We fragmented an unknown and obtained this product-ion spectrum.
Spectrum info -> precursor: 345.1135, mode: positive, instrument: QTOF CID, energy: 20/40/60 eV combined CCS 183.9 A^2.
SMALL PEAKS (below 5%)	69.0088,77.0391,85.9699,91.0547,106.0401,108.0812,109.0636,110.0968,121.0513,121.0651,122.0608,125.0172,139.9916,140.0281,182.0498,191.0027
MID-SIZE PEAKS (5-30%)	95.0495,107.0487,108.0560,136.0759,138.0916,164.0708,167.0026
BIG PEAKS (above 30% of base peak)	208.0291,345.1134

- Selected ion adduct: [M+H]+
- Precursor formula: C15H17N6O2S+
- Can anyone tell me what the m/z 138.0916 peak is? C8H12NO+
- Formula: C15H16N6O2S
- How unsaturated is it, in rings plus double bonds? 11
- Functional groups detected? urea; furan; pyrazole
- Which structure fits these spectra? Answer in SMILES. Cc1[nH]ncc1-c1nnc(NC(=O)N2CCCc3occc3C2)s1
- Compound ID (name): N-[5-(5-methyl-1H-pyrazol-4-yl)-1,3,4-thiadiazol-2-yl]-4H,5H,6H,7H,8H-furo[3,2-c]azepine-5-carboxamide
